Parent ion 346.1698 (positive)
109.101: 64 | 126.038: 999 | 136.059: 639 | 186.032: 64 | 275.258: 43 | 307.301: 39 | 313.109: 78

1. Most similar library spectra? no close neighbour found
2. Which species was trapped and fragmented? [M+H]+
3. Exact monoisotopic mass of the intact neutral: 345.1623
4. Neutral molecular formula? C17H23N5OS
5. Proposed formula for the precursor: C17H24N5OS+
6. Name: 4-[(2-ethyl-1,3-thiazol-4-yl)methyl]-N-(3-methylpyridin-4-yl)piperazine-1-carboxamide
7. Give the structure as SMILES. CCc1nc(CN2CCN(C(=O)Nc3ccncc3C)CC2)cs1
8. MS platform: Bruker timsTOF Pro 2
9. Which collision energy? 40 eV
10. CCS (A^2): 219.4
